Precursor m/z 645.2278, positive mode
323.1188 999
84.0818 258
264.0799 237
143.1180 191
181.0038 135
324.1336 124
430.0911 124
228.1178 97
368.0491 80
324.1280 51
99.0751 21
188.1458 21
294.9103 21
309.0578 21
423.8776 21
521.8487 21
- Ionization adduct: [2M+H]+
- Computed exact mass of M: 322.1100
- What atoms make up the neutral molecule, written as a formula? C14H18N4O3S
- Proposed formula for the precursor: C28H37N8O6S2+
- SMILES: CNC(=O)C1CCCCN1S(=O)(=O)c1c[nH]c2ncccc12
- Instrument: Bruker timsTOF Pro 2
- CE: stepped 20/40/60 eV
- Collision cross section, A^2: 234.0
